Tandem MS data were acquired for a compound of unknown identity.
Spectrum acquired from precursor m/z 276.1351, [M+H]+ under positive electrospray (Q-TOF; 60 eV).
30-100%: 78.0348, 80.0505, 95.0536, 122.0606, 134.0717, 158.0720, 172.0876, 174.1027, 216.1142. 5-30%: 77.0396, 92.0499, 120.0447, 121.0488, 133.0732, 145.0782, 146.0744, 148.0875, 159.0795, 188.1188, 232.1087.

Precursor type [M+H]+; M(neutral) = 276.1351 - 1.0073 = 275.1278 Da.
Of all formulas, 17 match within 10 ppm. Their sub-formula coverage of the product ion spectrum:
C11H18FN3O4 -1.1 ppm, 45%
C14H17N3O3 +3.0 ppm, 87%
C12H14FN7 -6.0 ppm, 59%
C8H18N7O2P +6.8 ppm, 86%
C11H21N3O3S -9.2 ppm, 47%
Final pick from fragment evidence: C14H17N3O3, at +3.0 ppm, RDBE 8.
Explained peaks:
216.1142 C12H14N3O+, loss of C2H4O2
174.1027 C10H12N3+, loss of C4H6O3
172.0876 C10H10N3+, loss of C4H8O3
158.0720 C9H8N3+, loss of C5H10O3
148.0875 C8H10N3+, loss of C6H8O3
134.0717 C7H8N3+, loss of C7H10O3
77.0396 C6H5+, loss of C8H13N3O3
Observed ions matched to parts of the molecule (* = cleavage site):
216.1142 *C1CCn2c(nnc2-c2cc(C)oc2C)C1
Formula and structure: C14H17N3O3; COC(=O)C1CCn2c(nnc2-c2cc(C)oc2C)C1
